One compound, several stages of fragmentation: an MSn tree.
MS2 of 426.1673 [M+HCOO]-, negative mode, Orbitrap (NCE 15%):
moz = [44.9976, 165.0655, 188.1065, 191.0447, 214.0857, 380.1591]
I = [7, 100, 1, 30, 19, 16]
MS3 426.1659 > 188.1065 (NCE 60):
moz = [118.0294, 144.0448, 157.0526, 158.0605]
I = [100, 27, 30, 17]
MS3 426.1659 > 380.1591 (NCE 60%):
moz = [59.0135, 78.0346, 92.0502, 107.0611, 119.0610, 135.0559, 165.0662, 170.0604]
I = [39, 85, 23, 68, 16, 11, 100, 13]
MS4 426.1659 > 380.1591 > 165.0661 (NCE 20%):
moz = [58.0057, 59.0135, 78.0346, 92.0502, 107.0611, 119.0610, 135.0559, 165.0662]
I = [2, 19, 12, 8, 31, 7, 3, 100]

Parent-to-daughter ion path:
C22H24N3O6- -(CH2O2)-> C21H22N3O4- -(C13H13NO2)-> C8H9N2O2-
{"formula": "C21H23N3O4", "smiles": "COc1ccc(C2C(C(=O)NCc3ccncc3)OCC(=O)N2C2CC2)cc1"}
